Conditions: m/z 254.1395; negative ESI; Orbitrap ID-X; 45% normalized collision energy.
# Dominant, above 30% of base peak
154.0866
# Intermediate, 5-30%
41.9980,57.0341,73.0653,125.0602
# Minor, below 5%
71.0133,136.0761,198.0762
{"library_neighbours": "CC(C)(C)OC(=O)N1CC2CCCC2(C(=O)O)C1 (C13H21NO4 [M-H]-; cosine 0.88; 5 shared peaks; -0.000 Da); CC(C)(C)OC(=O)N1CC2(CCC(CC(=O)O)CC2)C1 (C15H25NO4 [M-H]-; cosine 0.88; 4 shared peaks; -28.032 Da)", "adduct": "[M-H]-", "formula": "C13H21NO4", "precursor_ion": "C13H20NO4-", "fragments": "154.0866 C8H12NO2-, 125.0602 C7H9O2-, 57.0341 C3H5O-", "diagnostic_ions": "41.9980 = cyanate", "smiles": "CC(C)(C)OC(=O)N1CC(C2CC(C(=O)O)C2)C1"}
